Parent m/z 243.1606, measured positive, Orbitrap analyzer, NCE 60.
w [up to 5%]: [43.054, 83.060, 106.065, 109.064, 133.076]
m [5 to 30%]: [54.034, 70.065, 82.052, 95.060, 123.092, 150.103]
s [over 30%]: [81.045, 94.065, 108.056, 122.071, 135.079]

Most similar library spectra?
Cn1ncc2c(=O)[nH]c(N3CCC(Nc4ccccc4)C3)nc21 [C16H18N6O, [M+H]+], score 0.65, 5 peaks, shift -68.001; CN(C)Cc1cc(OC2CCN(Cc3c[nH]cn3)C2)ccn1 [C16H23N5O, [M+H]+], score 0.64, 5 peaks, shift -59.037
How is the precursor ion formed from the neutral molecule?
[M]+
Molecular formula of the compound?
C14H19N4+
Fragment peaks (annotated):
150.103 C8H12N3+, 135.079 C7H9N3+, 133.076 C8H9N2+, 123.092 C7H11N2+, 122.071 C6H8N3+, 108.056 C5H6N3+, 106.065 C7H8N+, 94.065 C6H8N+
Anyone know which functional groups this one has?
pyridine, pyrimidine
Annotated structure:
CCCc1ncc(C[n+]2ccccc2C)c(N)n1
Can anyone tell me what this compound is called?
amprolium
